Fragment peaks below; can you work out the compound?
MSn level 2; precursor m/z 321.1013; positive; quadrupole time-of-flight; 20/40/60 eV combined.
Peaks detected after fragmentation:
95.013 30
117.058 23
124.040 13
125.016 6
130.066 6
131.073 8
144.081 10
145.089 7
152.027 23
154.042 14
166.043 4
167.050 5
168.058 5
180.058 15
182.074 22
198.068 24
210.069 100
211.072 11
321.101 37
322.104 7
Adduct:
[M+H]+
Monoisotopic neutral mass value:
320.0928
What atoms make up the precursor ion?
C16H18ClN2O3+
Which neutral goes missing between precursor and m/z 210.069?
C5H5NO2
Elemental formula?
C16H17ClN2O3
Structural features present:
amide; aniline nitrogen; benzene ring; morpholine; furan; aryl chloride
Deduced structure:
O=C(NCc1cc(Cl)ccc1N1CCOCC1)c1ccco1
